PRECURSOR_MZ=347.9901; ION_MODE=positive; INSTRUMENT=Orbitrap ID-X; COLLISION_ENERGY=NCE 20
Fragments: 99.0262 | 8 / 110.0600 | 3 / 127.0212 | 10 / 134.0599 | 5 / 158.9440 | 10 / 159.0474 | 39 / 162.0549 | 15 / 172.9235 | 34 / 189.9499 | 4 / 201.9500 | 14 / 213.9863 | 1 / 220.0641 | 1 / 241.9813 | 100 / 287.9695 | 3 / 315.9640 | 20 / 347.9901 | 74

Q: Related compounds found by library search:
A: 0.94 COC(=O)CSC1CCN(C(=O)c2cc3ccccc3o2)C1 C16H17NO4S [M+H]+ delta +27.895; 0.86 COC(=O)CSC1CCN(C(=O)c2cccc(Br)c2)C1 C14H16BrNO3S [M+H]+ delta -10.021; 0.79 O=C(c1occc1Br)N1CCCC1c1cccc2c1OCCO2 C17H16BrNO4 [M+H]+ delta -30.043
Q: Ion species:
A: [M+H]+
Q: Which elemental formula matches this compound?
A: C12H14BrNO4S
Q: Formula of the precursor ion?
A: C12H15BrNO4S+
Q: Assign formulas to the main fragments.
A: 315.9640 C11H11BrNO3S+; 241.9813 C9H9BrNO2+; 201.9500 C6H5BrNO2+; 172.9235 C5H2BrO2+; 162.0549 C9H8NO2+; 159.0474 C7H11O2S+; 127.0212 C6H7OS+; 99.0262 C5H7S+
Q: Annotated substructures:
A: ester, amide, methoxy, thioether, pyrrolidine, furan, aryl bromide
Q: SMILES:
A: COC(=O)CSC1CCN(C(=O)c2ccc(Br)o2)C1
